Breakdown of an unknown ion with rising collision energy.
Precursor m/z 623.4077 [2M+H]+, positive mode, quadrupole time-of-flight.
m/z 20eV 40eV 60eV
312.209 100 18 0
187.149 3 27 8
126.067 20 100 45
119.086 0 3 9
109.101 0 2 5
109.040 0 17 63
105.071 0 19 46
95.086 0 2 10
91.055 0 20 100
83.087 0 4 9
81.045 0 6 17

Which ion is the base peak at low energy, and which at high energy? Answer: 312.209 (C19H26N3O+) and 91.055 (C7H7+), respectively.
Formula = C19H25N3O
Smiles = O=C(Cc1ccn[nH]1)NC(CC1CCCCC1)c1ccccc1
